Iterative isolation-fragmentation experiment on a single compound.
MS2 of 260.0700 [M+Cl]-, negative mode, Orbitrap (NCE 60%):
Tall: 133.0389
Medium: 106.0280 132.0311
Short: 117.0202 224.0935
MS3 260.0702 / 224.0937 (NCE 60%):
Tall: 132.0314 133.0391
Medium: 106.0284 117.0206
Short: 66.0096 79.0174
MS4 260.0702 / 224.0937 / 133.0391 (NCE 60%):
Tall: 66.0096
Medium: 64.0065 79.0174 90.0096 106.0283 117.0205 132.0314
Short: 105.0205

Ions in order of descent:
C12H11ClN5-, minus ClH gives C12H10N5-, minus C7H7 gives C5H3N5-
FORMULA: C12H11N5
CLASS: Organoheterocyclic compounds > Imidazopyrimidines > Purines and purine derivatives
SMILES: c1ccc(CNc2ncnc3nc[nH]c23)cc1
NAME: 6-Benzylaminopurine
